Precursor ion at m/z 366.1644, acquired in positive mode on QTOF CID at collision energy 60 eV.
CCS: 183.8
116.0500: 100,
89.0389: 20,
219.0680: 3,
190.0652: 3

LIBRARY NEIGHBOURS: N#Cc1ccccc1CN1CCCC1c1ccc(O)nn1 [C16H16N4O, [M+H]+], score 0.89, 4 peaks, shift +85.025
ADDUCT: [M+H]+
CANDIDATE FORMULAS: C21H23N3OS (+2.6 ppm), C23H24ClNO (+6.8 ppm), C14H24FN3O7 (-7.4 ppm); 69 CHNOPSFCl formulas within 10 ppm
FORMULA: C21H23N3OS
GROUPS: amide; tertiary amine; nitrile; thioether; benzene ring; piperazine
SMILES: CCN1CCN(C(=O)c2ccccc2SCc2ccc(C#N)cc2)CC1
